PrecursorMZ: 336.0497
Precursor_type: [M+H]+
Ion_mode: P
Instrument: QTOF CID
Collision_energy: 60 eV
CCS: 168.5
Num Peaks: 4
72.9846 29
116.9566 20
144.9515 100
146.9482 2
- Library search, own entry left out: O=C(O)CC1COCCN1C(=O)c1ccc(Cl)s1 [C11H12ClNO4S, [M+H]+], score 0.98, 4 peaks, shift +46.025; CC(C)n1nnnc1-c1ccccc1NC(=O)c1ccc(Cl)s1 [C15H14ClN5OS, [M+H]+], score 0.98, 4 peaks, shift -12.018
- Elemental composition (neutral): C13H18ClNO3S2
- Precursor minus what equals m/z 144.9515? C8H17NO2S
- Any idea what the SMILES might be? CN(C(=O)c1ccc(Cl)s1)C1CCCCC1S(C)(=O)=O
- Which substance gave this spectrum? 5-chloro-N-(2-methanesulfonylcyclohexyl)-N-methylthiophene-2-carboxamide
